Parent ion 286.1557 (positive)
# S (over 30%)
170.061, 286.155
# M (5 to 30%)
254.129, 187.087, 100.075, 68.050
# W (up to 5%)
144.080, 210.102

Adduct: [M+H]+
Formula: C16H19N3O2
Fragments: 254.129 C15H16N3O+, 187.087 C11H11N2O+, 170.061 C11H8NO+, 100.075 C5H10NO+, 68.050 C4H6N+
Smiles: COC1CNCC1NC(=O)c1ccc2nc(C)ccc2c1
Instrument: Bruker timsTOF Pro 2
Collision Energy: 20 eV
Ccs: 174.3
